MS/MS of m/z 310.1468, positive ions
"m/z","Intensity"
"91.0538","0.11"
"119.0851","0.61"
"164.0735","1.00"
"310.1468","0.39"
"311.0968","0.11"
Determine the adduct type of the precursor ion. [M+H]+. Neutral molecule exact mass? 309.1399. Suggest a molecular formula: C16H23NO3S. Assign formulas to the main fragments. 164.0735 C6H14NO2S+, 119.0851 C9H11+, 91.0538 C7H7+. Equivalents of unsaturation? 6. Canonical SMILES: c1cccc(C(CC)C(=O)N2CCC(S(C)(=O)=O)CC2)c1. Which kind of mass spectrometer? Orbitrap ID-X. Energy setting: 20% (normalized).
